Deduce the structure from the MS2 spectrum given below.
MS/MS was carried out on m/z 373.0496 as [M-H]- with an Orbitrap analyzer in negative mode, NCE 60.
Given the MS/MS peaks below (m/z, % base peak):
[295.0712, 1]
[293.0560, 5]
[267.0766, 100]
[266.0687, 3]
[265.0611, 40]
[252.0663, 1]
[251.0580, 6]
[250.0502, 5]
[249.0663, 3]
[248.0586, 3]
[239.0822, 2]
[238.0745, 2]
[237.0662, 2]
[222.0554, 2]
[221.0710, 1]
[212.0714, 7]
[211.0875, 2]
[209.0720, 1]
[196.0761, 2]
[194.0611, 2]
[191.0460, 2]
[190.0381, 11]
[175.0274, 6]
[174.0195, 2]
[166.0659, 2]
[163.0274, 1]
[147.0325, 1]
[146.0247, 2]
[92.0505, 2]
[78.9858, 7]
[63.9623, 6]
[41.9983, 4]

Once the [M-H]- adduct is accounted for, M = 373.0496 + 1.0073 = 374.0569 Da.
Q: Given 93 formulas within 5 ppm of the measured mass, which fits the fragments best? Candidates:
C15H16F2N2O3S2 -0.4 ppm, 96%
C17H14N2O6S -1.0 ppm, 100%
C12H15ClN6O4S +1.3 ppm, 100%
C11H15N6O5PS +1.7 ppm, 100%
C9H16ClFN6O5S -1.8 ppm, 97%
Fragment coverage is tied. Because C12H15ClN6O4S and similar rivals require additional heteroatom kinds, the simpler C17H14N2O6S is chosen (-1.0 ppm; RDBE 12).
Taking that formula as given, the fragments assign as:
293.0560 C16H9N2O4-, loss of CH4O2S
267.0766 C15H11N2O3-, loss of C2H2O3S
265.0611 C15H9N2O3-, loss of C2H4O3S
250.0502 C15H8NO3-, loss of C2H5NO3S
249.0663 C15H9N2O2-, loss of C2H4O4S
78.9858 CH3O2S-, loss of C16H10N2O4
63.9623 O2S-, loss of C17H13N2O4
41.9983 CNO-, loss of C16H13NO5S; cyanate
On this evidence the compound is Iguratimod (C17H14N2O6S), SMILES O=S(C)(=O)Nc1cc2occ(NC=O)c(=O)c2cc1Oc1ccccc1.
Isomeric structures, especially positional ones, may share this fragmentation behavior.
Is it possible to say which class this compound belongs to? Benzopyrans / 1-benzopyrans
